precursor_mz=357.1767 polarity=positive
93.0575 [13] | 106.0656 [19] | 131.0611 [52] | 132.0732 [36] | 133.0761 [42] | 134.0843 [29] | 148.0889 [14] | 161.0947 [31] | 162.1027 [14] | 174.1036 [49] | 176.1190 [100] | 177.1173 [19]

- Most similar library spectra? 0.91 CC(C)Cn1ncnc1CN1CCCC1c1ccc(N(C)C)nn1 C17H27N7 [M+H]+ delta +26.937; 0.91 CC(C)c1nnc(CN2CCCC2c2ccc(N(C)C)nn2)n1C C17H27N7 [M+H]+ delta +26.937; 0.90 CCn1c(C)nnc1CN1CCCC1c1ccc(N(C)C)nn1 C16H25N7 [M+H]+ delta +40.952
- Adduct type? [M+H]+
- Which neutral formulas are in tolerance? C21H22F2N2O (-1.7 ppm), C14H19F3N8 (+2.7 ppm), C16H25FN4O2S (+3.4 ppm), C15H27ClF2N2O3 (+4.5 ppm), C17H26FN2O3P (+8.2 ppm); 57 CHNOPSFCl formulas within 10 ppm
- What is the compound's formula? C14H19F3N8
- Assigned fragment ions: 162.1027 C9H12N3+, 133.0761 C8H9N2+, 131.0611 C8H7N2+
- Which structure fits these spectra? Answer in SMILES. n1nc(CN2CCCC2c2ccc(N(C)C)nn2)n(CC(F)(F)F)n1
- Instrument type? Bruker timsTOF Pro 2
- Which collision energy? 60 eV
- Collision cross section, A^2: 178.0
